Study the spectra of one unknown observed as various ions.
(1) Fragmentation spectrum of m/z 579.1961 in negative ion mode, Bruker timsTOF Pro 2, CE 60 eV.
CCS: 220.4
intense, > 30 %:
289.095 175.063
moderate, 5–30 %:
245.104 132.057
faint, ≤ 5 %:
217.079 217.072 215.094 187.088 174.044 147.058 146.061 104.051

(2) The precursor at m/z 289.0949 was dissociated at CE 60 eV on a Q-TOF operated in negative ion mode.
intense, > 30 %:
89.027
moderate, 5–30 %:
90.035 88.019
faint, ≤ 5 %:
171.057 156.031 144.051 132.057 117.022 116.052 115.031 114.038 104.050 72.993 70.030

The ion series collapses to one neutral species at 290.1017 from 579.1961 as [2M-H]-; 290.1022 from 289.0949 as [M-H]-.
formula: C13H14N4O4
fragments: from the [2M-H]- precursor, 289.095 C13H13N4O4-; 245.104 C12H13N4O2-; 215.094 C11H11N4O-; 175.063 C8H7N4O-; 132.057 C7H6N3-
smiles: Cn1nnc2cc(C(=O)NC3CCOC3C(=O)O)ccc21
